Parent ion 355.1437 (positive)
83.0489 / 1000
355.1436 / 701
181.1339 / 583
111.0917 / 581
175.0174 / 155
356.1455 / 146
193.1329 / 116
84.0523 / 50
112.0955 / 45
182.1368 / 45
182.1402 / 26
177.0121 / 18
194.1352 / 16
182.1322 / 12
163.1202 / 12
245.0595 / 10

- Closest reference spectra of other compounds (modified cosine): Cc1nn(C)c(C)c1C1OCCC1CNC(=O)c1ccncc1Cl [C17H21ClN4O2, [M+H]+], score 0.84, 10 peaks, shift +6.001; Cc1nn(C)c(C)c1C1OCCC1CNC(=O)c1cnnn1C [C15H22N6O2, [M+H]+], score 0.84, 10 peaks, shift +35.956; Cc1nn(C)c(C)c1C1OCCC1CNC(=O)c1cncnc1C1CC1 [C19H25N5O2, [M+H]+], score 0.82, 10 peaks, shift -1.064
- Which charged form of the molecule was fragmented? [M+H]+
- Candidate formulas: C15H22N4O4S (+0.7 ppm), C12H20F2N4O6 (+3.8 ppm), C14H25Cl2FN4O (-7.1 ppm); 74 CHNOPSFCl formulas within 10 ppm
- What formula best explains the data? C15H22N4O4S
- Which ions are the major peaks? 193.1329 C11H17N2O+, 181.1339 C10H17N2O+, 175.0174 C5H7N2O3S+, 111.0917 C6H11N2+, 83.0489 C5H7O+
- Anyone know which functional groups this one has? sulfonamide, pyrazole
- What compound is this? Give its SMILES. C(c1ccon1)S(=O)(=O)NCC1CCOC1c1c(C)nn(C)c1C
- MS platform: Bruker timsTOF Pro 2
- Energy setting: 20 eV
- Collision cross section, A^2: 175.3
